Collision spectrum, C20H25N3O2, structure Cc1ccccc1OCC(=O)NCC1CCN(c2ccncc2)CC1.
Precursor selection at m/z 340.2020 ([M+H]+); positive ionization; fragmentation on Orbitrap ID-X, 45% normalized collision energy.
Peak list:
# above 30% of base peak
161.1072 340.2016
# 5-30%
107.0603 108.0680 121.0759 175.1230 190.1338 232.1446
# below 5%
95.0602 120.0681 122.0838 134.0838 233.1521
